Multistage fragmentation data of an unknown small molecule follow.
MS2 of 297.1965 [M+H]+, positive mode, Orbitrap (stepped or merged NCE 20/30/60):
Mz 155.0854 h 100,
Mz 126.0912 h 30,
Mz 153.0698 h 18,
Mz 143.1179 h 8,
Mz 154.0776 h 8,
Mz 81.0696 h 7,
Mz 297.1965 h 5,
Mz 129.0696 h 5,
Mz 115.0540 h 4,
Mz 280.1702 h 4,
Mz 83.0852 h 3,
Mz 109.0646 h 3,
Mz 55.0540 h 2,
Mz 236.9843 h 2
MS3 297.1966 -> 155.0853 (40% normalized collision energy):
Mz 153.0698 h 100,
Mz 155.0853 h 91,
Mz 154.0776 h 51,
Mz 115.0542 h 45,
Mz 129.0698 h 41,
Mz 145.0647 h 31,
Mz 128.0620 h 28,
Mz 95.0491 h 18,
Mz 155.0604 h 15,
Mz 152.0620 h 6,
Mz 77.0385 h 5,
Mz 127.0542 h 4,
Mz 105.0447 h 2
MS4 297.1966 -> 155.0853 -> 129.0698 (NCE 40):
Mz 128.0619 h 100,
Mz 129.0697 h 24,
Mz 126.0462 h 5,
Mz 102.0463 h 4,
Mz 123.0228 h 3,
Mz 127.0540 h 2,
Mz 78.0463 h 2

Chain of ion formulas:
C19H25N2O+ -(C7H14N2O)-> C12H11+ -(C2H2)-> C10H9+
{"formula": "C19H24N2O", "smiles": "CC(NC(=O)C1CCCC1CN)c1cccc2ccccc12"}
